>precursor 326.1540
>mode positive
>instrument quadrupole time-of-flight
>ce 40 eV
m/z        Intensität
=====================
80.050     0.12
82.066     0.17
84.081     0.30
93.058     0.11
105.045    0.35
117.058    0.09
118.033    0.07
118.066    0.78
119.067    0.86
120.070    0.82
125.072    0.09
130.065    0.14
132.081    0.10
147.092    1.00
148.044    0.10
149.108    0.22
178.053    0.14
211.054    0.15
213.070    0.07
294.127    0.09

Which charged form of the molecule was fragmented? [M+H]+. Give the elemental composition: C15H23N3O3S. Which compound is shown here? 3-{1-[(4-methoxypiperidin-1-yl)sulfonyl]pyrrolidin-2-yl}pyridine. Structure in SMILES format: COC1CCN(S(=O)(=O)N2CCCC2c2cccnc2)CC1.
